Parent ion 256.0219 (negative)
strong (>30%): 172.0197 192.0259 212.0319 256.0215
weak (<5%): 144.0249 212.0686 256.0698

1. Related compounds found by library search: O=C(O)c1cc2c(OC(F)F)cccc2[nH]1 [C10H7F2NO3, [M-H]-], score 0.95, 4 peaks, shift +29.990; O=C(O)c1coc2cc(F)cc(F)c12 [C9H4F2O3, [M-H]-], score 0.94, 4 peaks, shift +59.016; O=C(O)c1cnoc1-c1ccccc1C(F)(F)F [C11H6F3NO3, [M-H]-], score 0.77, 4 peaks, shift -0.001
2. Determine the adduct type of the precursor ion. [M-H]-
3. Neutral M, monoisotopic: 257.0300
4. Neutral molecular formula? C11H6F3NO3
5. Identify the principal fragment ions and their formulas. 212.0319 C10H5F3NO-, 192.0259 C10H4F2NO-, 172.0197 C10H3FNO-
6. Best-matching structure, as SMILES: O=C(O)c1c[nH]c2c(C(F)(F)F)cccc2c1=O
7. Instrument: Orbitrap ID-X
8. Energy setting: NCE 20/45/60 merged
